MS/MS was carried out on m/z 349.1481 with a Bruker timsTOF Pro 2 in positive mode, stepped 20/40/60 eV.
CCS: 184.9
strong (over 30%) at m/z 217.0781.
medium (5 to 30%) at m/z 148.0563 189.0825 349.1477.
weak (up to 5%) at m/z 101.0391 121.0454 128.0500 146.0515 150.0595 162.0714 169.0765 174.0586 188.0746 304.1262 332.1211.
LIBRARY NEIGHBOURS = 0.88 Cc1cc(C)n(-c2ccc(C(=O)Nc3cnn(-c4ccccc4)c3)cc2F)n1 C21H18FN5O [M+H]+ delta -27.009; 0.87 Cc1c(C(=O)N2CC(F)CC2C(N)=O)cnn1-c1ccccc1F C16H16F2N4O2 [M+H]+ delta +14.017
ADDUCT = [M+H]+
FORMULA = C17H18F2N4O2
PRECURSOR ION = C17H19F2N4O2+
GROUPS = amide, benzene ring, pyrrolidine, pyrazole, aryl fluoride
SMILES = Cc1cc(C)n(-c2ccc(C(=O)N3CC(F)CC3C(N)=O)cc2F)n1
